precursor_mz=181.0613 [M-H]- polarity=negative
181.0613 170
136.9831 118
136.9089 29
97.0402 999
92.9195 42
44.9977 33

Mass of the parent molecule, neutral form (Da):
182.0691
Formulas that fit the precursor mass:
C6H12F2N2S (-1.9 ppm), C8H10N2O3 (-3.1 ppm)
Neutral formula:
C8H10N2O3
Instrument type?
Orbitrap ID-X
Collision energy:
NCE 20
